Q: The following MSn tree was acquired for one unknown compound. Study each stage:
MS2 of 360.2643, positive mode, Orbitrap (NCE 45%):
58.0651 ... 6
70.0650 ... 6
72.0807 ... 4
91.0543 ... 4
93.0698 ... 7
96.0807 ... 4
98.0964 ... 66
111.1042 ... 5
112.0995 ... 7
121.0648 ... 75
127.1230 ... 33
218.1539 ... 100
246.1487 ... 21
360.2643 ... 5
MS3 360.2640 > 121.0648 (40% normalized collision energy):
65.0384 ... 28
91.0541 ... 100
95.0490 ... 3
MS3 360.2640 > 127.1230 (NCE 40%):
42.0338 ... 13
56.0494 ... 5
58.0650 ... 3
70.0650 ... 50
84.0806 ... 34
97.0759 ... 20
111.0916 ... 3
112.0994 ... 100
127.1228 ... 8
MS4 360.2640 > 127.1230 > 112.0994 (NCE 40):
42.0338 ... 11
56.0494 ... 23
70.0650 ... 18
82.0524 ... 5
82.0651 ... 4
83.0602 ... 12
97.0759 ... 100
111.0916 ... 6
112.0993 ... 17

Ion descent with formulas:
C21H34N3O2+ -(C13H25N3O)-> C8H9O+
C21H34N3O2+ -(C14H19NO2)-> C7H15N2+ -(CH3)-> C6H12N2+
adduct: [M+H]+
formula: C21H33N3O2
smiles: Cc1ccccc1OCC(=O)N1CCC(CN2CCN(C)CC2C)CC1
